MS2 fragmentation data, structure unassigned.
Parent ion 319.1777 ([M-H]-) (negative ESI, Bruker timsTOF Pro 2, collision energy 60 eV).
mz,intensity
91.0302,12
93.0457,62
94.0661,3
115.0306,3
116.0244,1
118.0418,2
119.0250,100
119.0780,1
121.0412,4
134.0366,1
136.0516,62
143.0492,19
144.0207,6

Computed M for [M-H]-: 319.1777 + 1.0073 = 320.1850
Of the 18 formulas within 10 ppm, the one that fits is C16H24N4O3 (+0.4 ppm, RDBE 7).
Main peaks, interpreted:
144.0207 C7H2N3O-, loss of C9H21NO2
136.0516 C6H6N3O-, loss of C10H17NO2
121.0412 C6H5N2O-, loss of C10H18N2O2
119.0250 C6H3N2O-, loss of C10H20N2O2
93.0457 C5H5N2-, loss of C11H18N2O3
91.0302 C5H3N2-, loss of C11H20N2O3
These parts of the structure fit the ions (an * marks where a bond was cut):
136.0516 *Nc1ccc(C(N)=O)nc1
121.0412 *c1ccc(C(N)=O)nc1
119.0250 *c1ccc(C(N)=O)nc1
93.0457 *Nc1ccc(*)nc1
With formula C16H24N4O3, the structure that explains the spectrum is CCCOC1CCCN(C(=O)Nc2ccc(C(N)=O)nc2)CC1.
WARNING: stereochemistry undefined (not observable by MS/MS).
